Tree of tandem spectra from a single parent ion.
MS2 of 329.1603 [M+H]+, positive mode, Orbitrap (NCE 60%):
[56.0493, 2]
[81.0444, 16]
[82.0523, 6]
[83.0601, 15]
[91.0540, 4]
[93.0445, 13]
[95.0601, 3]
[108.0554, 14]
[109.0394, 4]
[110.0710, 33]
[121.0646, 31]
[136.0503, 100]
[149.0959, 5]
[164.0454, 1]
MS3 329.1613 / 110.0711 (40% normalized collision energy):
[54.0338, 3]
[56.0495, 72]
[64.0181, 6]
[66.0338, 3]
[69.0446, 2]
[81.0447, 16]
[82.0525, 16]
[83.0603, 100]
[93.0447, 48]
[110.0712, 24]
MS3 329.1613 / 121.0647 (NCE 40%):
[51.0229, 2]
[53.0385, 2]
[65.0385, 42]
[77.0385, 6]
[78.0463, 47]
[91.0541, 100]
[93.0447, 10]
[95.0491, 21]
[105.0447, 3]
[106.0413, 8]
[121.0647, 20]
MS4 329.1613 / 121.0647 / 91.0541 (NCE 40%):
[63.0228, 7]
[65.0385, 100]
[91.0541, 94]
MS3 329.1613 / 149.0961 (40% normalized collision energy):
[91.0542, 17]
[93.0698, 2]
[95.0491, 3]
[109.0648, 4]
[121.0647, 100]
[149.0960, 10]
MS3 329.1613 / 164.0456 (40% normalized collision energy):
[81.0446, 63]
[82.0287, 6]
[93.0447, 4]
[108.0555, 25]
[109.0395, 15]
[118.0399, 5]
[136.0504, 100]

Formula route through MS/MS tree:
C17H21N4O3+, minus C12H13NO3 gives C5H8N3+
C17H21N4O3+, minus C9H12N4O2 gives C8H9O+, minus CH2O gives C7H7+
C17H21N4O3+, minus C7H8N4O2 gives C10H13O+
C17H21N4O3+, minus C10H15NO gives C7H6N3O2+
formula: C17H20N4O3
smiles: COc1cccc(CCCN2C(=O)NC(Cc3cnc[nH]3)C2=O)c1
